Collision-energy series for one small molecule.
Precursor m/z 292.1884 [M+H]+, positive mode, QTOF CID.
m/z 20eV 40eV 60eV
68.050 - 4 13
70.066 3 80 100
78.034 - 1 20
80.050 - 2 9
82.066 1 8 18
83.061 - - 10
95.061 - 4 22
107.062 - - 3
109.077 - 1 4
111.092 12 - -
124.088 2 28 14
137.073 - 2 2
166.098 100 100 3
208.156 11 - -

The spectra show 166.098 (C8H12N3O+) as the strongest signal at low energy, with 70.066 (C4H8N+) taking its place at high energy.
formula	C13H21N7O
smiles	C(CC)Cn1nnnc1CN1CCCC1c1noc(C)n1
